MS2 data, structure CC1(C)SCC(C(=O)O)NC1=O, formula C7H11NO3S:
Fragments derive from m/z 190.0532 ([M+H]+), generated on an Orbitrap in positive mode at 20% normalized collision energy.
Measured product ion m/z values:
58.0650, 24
116.0527, 5
144.0476, 3
145.0317, 6
162.0583, 100
190.0528, 18
